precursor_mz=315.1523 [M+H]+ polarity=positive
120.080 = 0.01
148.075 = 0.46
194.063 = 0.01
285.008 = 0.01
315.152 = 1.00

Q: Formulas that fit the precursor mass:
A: C8H20F2N8OS (+0.4 ppm), C18H22N2OS (-0.8 ppm), C12H21F3N2O4 (-1.0 ppm); 18 CHNOPSFCl formulas within 5 ppm
Q: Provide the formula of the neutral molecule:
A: C18H22N2OS
Q: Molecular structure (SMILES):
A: CN(C)c1cccc(C(=O)N2CCC(c3ccsc3)CC2)c1
Q: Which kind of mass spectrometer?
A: Orbitrap ID-X
Q: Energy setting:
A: NCE 20%
